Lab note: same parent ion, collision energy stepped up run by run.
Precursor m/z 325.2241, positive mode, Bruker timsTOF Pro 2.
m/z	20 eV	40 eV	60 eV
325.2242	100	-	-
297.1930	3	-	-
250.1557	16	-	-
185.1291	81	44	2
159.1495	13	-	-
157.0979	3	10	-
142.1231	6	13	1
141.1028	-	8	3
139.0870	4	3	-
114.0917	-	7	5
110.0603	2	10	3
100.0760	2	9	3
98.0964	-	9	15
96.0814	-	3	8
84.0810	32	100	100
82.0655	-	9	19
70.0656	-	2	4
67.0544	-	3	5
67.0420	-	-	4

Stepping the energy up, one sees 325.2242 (C16H29N4O3+) lose its lead to 84.0810 (C5H10N+).
Adduct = [M+H]+
Formula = C16H28N4O3
Smiles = Cc1noc(C(C)C)c1NC(=O)N1CCC(N(C)CCO)C1C
